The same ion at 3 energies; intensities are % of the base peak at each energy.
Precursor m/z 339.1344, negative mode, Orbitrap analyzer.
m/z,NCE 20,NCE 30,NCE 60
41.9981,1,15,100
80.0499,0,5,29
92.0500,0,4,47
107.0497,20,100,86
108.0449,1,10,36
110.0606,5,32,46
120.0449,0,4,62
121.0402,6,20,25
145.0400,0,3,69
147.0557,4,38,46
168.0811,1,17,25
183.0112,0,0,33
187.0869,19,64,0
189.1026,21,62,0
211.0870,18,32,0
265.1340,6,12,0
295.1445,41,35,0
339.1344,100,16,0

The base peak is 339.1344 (C19H19N2O4-) when the collision energy is low and 41.9981 (CNO-) when it is high.
What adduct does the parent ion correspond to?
[M-H]-
What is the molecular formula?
C19H20N2O4
Canonical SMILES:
O=C(O)c1cncc(C(=O)N2CCC(COCc3ccccc3)C2)c1
